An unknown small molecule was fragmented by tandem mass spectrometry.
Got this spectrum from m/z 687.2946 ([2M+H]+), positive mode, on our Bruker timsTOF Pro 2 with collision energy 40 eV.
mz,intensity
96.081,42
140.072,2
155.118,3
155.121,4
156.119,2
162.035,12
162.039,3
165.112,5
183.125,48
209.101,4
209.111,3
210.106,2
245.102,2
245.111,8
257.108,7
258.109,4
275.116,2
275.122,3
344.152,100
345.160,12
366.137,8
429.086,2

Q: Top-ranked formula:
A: C17H18FN5O2
Q: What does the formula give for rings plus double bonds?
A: 11
Q: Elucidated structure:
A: O=C(c1cc2cc(F)ccc2[nH]1)N1CCCC(O)(Cn2ccnn2)C1
Q: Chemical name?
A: 1-(5-fluoro-1H-indole-2-carbonyl)-3-[(1H-1,2,3-triazol-1-yl)methyl]piperidin-3-ol
